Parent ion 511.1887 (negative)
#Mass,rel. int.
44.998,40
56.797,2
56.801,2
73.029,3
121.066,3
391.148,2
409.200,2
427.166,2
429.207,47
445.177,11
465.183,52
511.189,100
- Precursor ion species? [M+HCOO]-
- Write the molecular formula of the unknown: C25H32ClFO5
- Which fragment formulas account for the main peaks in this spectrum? 465.183 C25H31ClFO5-; 445.177 C25H30ClO5-; 429.207 C25H30FO5-; 73.029 C3H5O2-; 44.998 CHO2-
- What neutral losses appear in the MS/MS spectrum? CH2O2 (formic acid from the adduct) to 465.183
- Please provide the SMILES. CCC(=O)OC1(C(=O)CCl)C(C)CC2C3CCC4=CC(=O)C=CC4(C)C3(F)C(O)CC21C
- Name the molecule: Clobetasol propionate
- MS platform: Orbitrap ID-X, MSn scans merged into one pseudo-MS2
- Which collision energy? stepped or merged NCE 15/20/40/60
